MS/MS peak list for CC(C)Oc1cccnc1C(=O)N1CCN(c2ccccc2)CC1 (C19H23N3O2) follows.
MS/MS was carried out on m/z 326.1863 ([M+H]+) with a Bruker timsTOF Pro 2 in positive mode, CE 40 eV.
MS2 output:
94.0290:37 (C5H4NO+)
118.0657:4 (C8H8N+)
120.0811:35 (C8H10N+)
121.0399:33 (C6H5N2O+)
122.0249:29 (C6H4NO2+)
122.0605:4 (C7H8NO+)
146.0605:8 (C9H8NO+)
163.1237:9 (C10H15N2+)
165.0663:100 (C8H9N2O2+)
191.0821:21 (C10H11N2O2+)
241.0978:25
266.1292:7 (C16H16N3O+)
Ion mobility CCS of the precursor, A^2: 177.2
